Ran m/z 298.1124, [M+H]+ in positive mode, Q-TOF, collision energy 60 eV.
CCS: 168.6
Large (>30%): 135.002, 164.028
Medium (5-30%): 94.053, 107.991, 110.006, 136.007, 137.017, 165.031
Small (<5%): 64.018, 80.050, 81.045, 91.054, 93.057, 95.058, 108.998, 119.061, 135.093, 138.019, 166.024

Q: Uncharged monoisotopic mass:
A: 297.1048
Q: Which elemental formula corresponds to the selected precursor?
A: C15H16N5S+
Q: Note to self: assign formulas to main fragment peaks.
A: 164.028 C7H6N3S+, 137.017 C6H5N2S+, 135.002 C6H3N2S+, 94.053 C5H6N2+
Q: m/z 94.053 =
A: C5H6N2+
Q: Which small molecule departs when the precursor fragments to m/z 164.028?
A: C8H10N2
Q: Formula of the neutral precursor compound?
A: C15H15N5S
Q: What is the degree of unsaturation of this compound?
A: 11
Q: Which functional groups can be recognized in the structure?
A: aniline nitrogen, thiophene, imidazole, pyrimidine
Q: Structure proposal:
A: c1nc(N2CCc3c(ncn3C3CC3)C2)c2sccc2n1
